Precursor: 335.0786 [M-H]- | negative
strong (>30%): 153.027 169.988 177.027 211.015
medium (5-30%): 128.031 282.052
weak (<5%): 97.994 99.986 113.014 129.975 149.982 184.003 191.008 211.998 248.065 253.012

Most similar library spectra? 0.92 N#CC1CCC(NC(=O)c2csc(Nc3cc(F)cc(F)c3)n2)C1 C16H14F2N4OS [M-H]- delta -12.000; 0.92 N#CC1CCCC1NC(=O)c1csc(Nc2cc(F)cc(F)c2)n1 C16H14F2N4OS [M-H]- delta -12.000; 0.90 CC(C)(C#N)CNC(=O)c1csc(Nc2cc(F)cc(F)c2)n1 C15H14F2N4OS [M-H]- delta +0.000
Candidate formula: C15H14F2N4OS
Note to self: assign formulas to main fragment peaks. 282.052 C12H10F2N3OS-; 211.015 C9H5F2N2S-; 128.031 C6H4F2N-
From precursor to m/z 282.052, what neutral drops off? C3H3N
Compound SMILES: CCN(CCC#N)C(=O)c1csc(Nc2cc(F)cc(F)c2)n1
Compound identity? N-(2-cyanoethyl)-2-[(3,5-difluorophenyl)amino]-N-ethyl-1,3-thiazole-4-carboxamide
Instrument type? Bruker timsTOF Pro 2
Collision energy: 40 eV
Collision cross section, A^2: 172.8
